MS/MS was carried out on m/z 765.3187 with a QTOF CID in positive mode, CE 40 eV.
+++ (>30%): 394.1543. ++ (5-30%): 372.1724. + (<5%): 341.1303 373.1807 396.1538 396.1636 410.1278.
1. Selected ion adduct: [2M+Na]+
2. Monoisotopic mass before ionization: 371.1645
3. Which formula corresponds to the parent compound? C20H22FN3O3
4. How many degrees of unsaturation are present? 11
